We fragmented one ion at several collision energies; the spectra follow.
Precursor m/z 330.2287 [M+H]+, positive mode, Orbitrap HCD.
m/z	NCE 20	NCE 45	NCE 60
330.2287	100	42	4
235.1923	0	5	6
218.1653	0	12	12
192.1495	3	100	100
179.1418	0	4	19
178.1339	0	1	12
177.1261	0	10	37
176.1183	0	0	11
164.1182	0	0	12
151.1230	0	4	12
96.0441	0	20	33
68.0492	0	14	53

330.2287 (C18H28N5O+) dominates at low energy and 192.1495 (C11H18N3+) at high energy.
Question: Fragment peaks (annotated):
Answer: 218.1653 C13H20N3+; 192.1495 C11H18N3+; 179.1418 C10H17N3+; 178.1339 C10H16N3+; 177.1261 C10H15N3+; 176.1183 C10H14N3+; 164.1182 C9H14N3+; 151.1230 C9H15N2+
Question: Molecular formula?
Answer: C18H27N5O
Question: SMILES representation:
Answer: Cc1nc(N2CCN(Cc3coc(C)n3)CC2)cc(C(C)(C)C)n1
